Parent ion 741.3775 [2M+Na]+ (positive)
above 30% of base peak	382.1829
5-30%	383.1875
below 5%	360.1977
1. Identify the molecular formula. C16H24F3N5O
2. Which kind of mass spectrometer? Bruker timsTOF Pro 2
3. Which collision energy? stepped 20/40/60 eV
4. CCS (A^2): 248.3
